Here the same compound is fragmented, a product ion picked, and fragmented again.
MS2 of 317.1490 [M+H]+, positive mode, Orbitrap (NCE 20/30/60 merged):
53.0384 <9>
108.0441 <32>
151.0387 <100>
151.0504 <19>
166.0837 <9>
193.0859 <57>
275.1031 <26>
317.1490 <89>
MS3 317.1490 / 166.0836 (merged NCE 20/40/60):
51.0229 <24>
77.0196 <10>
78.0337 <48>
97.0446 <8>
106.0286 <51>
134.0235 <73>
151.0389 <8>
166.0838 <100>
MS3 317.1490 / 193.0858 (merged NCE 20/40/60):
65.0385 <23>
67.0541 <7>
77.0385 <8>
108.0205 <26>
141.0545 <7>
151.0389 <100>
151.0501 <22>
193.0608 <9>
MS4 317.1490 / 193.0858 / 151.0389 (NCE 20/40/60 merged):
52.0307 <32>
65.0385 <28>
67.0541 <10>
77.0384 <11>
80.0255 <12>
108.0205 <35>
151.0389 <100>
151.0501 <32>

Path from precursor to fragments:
C17H21N2O4+, minus C6H8N2O gives C11H13O3+, minus C3H6 gives C8H7O3+
Formula: C17H20N2O4
Smiles: O(c1ccc(C(=O)NN=Cc2ccc(C)o2)cc1OC)C(C)C
